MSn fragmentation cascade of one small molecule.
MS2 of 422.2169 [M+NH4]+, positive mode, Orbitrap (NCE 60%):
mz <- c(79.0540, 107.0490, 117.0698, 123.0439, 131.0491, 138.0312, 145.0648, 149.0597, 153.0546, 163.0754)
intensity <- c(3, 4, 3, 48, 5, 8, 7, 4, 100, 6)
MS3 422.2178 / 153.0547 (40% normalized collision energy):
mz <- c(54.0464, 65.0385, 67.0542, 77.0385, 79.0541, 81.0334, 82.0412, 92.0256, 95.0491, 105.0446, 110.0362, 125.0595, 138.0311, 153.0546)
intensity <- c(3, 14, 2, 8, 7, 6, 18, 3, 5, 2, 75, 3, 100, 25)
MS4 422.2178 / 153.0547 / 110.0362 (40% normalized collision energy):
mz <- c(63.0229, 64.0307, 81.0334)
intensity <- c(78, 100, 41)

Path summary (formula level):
C22H32NO7+, minus C14H23NO4 gives C8H9O3+, minus C2H3O gives C6H6O2+
{"formula": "C22H28O7", "class": "Linear diarylheptanoids", "smiles": "COc1cc(CCC(CCCCc2ccc(O)c(O)c2)OC(C)=O)cc(O)c1O", "name": "[1-(3,4-dihydroxy-5-methoxyphenyl)-7-(3,4-dihydroxyphenyl)heptan-3-yl] acetate"}
